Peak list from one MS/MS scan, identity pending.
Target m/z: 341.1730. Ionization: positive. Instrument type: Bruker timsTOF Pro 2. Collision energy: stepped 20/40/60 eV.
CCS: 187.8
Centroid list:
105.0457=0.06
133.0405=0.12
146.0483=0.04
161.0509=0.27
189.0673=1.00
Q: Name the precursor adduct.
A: [M+H]+
Q: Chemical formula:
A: C17H20N6O2
Q: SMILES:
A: CCn1c(=O)[nH]c2cc(C(=O)N3CCC(n4cncn4)CC3)ccc21
